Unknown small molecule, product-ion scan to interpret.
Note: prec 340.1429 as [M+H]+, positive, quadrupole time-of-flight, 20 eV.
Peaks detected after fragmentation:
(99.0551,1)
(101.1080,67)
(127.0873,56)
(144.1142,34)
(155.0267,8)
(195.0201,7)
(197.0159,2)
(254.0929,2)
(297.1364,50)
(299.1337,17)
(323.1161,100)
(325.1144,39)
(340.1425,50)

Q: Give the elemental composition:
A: C16H22ClN3O3
Q: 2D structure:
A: COc1ccc(CCC(=O)N2CCCN(C(N)=O)CC2)cc1Cl
